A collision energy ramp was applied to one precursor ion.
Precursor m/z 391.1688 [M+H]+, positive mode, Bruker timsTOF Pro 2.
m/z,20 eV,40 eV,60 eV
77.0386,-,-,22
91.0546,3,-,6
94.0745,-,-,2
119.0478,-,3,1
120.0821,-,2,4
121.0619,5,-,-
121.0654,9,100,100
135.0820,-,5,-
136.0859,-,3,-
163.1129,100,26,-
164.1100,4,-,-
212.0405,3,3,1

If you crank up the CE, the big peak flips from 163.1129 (C11H15O+) to 121.0654 (C8H9O+).
{"fragments": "163.1129 C11H15O+; 121.0654 C8H9O+; 77.0386 C6H5+", "formula": "C20H26N2O4S", "smiles": "CCCOc1ccc(CNC(=O)c2cc(S(=O)(=O)NC)ccc2C)c(C)c1"}
